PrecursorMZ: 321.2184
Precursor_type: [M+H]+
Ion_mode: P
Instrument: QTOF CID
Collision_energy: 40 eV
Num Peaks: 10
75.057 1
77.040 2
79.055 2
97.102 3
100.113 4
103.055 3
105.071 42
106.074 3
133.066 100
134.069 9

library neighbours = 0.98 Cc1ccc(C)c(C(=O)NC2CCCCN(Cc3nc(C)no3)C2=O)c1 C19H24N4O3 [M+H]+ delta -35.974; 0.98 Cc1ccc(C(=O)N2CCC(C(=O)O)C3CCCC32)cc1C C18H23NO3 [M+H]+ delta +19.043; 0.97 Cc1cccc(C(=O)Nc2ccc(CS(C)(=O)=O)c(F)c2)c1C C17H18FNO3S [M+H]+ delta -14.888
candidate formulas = C11H28N8OS (+1.4 ppm), C16H33O4P (-1.6 ppm), C18H28N2O3 (+3.5 ppm), C12H29N6O2P (+6.8 ppm), C23H28O (-9.0 ppm); 16 CHNOPSFCl formulas within 10 ppm
formula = C18H28N2O3
precursor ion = C18H29N2O3+
diagnostic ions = 77.040 = phenyl
name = N-(3,4-dihydro-2H-1-benzopyran-4-yl)-2-[(1-hydroxy-4,4-dimethylpentan-3-yl)amino]acetamide
smiles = CC(C)(C)C(CCO)NCC(=O)NC1CCOc2ccccc21
